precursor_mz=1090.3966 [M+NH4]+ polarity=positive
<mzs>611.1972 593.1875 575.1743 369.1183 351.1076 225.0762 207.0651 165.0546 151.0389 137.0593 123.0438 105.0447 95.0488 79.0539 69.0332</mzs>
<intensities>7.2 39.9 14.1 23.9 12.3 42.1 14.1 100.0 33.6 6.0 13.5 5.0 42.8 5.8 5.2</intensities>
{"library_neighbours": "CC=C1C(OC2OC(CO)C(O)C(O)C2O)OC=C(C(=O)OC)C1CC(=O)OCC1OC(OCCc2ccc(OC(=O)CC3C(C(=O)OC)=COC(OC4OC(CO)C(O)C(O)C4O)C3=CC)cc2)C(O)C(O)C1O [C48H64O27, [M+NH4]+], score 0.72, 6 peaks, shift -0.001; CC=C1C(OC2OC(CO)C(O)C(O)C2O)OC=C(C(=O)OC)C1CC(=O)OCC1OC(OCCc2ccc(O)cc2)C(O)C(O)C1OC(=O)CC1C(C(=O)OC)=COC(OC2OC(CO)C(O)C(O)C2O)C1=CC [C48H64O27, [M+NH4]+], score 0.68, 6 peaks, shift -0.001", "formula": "C48H64O27", "smiles": "CC=C1C(OC2OC(CO)C(O)C(O)C2O)OC=C(C(=O)OC)C1CC(=O)OCC1OC(OCCc2ccc(O)cc2)C(OC(=O)CC2C(C(=O)OC)=COC(OC3OC(CO)C(O)C(O)C3O)C2=CC)C(O)C1O", "name": "Oleonuezhenide", "main_genus": "Ligustrum", "instrument": "Orbitrap ID-X", "collision_energy": "NCE 15/20/60 merged"}
